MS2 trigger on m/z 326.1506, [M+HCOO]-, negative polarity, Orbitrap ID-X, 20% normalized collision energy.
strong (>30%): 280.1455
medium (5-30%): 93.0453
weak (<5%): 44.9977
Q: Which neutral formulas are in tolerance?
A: C7H17F2N9O (-0.1 ppm), C9H23N5O3S (+0.8 ppm), C17H19N3O (-1.5 ppm), C9H21ClFN7 (-2.5 ppm); 6 CHNOPSFCl formulas within 5 ppm
Q: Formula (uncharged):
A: C17H19N3O
Q: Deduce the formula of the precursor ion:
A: C18H20N3O3-
Q: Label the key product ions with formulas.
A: 280.1455 C17H18N3O-; 93.0453 C5H5N2-
Q: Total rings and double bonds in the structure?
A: 10
Q: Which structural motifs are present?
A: urea, benzene ring, pyridine, pyrrolidine
Q: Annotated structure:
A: N1(C(=O)Nc2ccncc2)CCC(Cc2ccccc2)C1
